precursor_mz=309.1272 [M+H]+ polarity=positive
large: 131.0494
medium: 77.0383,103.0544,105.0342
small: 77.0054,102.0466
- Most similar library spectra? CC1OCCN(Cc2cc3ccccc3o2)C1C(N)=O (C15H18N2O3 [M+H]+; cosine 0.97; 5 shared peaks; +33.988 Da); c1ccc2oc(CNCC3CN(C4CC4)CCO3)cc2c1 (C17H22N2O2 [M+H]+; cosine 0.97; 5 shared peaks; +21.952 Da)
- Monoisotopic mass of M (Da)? 308.1195
- Possible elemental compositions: C15H20N2O3S (+1.5 ppm), C18H16F4 (+3.6 ppm), C10H21ClN6OS (+4.3 ppm); 42 CHNOPSFCl formulas within 10 ppm
- Elemental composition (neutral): C15H20N2O3S
- Calculated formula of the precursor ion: C15H21N2O3S+
- Write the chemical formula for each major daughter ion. 131.0494 C9H7O+; 103.0544 C8H7+; 77.0383 C6H5+
- Product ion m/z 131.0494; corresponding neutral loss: C6H14N2O2S
- RDB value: 7
- 2D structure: c1ccc2cc(CN(C)C(=O)NCCCS(C)=O)oc2c1
- MS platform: Bruker timsTOF Pro 2
- Energy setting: 60 eV
- Collision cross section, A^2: 168.9
